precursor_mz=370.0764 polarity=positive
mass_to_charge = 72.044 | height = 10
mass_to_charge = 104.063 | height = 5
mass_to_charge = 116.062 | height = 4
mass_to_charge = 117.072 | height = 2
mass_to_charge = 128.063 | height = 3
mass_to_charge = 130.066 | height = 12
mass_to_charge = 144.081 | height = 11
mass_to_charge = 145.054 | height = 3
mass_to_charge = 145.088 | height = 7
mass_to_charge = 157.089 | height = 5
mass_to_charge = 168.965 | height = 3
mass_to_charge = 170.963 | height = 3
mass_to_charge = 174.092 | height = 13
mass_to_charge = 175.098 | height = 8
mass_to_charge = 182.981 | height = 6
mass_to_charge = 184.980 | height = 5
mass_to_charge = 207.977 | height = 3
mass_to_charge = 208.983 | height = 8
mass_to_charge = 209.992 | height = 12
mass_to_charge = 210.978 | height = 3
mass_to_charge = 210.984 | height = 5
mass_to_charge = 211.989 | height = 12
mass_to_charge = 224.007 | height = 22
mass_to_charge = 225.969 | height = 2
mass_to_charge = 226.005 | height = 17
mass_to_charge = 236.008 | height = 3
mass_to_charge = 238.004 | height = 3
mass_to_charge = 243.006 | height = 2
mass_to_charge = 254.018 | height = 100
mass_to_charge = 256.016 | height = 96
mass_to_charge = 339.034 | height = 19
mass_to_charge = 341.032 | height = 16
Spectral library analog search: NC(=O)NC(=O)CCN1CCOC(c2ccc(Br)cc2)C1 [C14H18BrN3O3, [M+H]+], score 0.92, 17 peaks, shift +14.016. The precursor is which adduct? [M+H]+. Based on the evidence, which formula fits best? C15H20BrN3O3. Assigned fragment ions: 339.034 C14H16BrN2O3+, 254.018 C11H13BrNO+, 224.007 C10H11BrN+. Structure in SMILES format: CNC(=O)NC(=O)CCN1CCOC(c2cccc(Br)c2)C1. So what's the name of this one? 1-{3-[2-(3-bromophenyl)morpholin-4-yl]propanoyl}-3-methylurea. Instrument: Bruker timsTOF Pro 2. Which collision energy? 40 eV. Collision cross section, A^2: 184.3.
